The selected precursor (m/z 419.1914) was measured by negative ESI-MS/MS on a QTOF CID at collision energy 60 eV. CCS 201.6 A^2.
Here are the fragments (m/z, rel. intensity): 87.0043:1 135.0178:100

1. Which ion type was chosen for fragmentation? [M+HCOO]-
2. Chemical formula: C17H25F3N4O2
3. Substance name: N-(2,2-dimethyloxan-4-yl)-4-[3-(trifluoromethyl)-1H-pyrazol-1-yl]piperidine-1-carboxamide
4. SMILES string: CC1(C)CC(NC(=O)N2CCC(n3ccc(C(F)(F)F)n3)CC2)CCO1
